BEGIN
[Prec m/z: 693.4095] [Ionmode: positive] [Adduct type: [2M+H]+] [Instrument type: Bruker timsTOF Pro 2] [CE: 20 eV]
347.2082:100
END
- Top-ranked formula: C18H26N4O3
